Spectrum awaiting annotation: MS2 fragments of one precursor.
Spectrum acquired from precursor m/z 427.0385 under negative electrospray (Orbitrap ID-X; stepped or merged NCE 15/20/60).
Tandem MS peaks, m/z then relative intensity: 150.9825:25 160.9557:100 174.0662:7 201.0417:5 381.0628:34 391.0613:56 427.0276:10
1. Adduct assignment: [M+Cl]-
2. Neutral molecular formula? C19H18Cl2N2O3
3. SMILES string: O=C(COc1ccc(Cl)cc1Cl)Nc1cccc(N2CCCCC2=O)c1
